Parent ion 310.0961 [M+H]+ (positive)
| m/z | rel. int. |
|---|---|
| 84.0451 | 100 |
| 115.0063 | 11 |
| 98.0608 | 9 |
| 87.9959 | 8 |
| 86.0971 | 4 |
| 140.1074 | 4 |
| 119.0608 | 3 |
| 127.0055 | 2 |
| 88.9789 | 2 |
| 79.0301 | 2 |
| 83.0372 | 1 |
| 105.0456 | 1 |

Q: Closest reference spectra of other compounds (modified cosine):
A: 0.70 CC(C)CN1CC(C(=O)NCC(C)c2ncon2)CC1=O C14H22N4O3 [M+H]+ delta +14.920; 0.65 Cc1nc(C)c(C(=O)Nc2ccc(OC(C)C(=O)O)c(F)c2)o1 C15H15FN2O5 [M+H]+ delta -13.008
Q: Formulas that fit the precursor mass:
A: C15H11F4N3 (-0.3 ppm), C14H16ClN3O3 (+2.6 ppm), C10H9F2N9O (-3.2 ppm), C9H17Cl2N7O (+5.4 ppm); 51 CHNOPSFCl formulas within 10 ppm
Q: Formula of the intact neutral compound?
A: C14H16ClN3O3
Q: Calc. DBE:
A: 8
Q: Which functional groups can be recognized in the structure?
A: lactam; furan; aryl chloride
Q: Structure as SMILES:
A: CC(C)CN1CC(c2nc(-c3ccc(Cl)o3)no2)CC1=O
Q: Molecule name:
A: 4-[3-(5-chlorofuran-2-yl)-1,2,4-oxadiazol-5-yl]-1-(2-methylpropyl)pyrrolidin-2-one
Q: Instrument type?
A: Bruker timsTOF Pro 2
Q: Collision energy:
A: 60 eV
Q: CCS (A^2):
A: 175.5
